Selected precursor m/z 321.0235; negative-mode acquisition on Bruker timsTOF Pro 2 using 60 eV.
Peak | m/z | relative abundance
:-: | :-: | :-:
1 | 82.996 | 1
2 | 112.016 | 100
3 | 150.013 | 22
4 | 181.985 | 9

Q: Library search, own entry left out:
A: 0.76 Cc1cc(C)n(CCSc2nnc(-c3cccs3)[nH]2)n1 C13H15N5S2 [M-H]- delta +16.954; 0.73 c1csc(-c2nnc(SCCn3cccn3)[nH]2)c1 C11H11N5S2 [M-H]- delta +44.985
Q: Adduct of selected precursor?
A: [M-H]-
Q: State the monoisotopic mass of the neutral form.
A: 322.0307
Q: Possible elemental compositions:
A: C11H10N6O2S2 (+0.3 ppm), C21H7ClN2 (+3.1 ppm), C7H16ClFN4O3S2 (-8.9 ppm); 105 CHNOPSFCl formulas within 10 ppm
Q: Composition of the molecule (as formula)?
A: C11H10N6O2S2
Q: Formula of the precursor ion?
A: C11H9N6O2S2-
Q: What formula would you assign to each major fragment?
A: 181.985 C6H4N3S2-, 150.013 C6H4N3S-, 112.016 C3H2N3O2-
Q: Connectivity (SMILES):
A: O=[N+]([O-])c1cnn(CCSc2nnc(-c3cccs3)[nH]2)c1
